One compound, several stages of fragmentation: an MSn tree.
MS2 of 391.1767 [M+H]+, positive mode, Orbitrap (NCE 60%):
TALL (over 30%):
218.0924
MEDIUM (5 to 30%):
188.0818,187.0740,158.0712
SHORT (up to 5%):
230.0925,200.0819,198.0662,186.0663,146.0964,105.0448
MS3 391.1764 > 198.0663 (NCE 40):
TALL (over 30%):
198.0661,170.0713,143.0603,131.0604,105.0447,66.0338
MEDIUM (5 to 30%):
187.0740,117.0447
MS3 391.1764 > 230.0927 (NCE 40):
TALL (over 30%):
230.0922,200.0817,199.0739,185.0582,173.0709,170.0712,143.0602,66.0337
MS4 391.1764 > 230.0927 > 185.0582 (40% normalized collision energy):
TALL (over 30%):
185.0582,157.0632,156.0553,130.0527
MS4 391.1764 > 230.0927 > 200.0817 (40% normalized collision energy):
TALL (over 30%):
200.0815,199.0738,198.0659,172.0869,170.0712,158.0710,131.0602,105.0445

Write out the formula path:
C22H23N4O3+ -(C11H15NO2)-> C11H8N3O+
C22H23N4O3+ -(C10H11NO)-> C12H12N3O2+ -(C2H5O)-> C10H7N3O+
C22H23N4O3+ -(C10H11NO)-> C12H12N3O2+ -(CH2O)-> C11H10N3O+
{"formula": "C22H22N4O3", "smiles": "c1cc(-c2nc(COC)cc(=O)n2CC(=O)Nc2ccc3c(c2)CCC3)ccn1"}
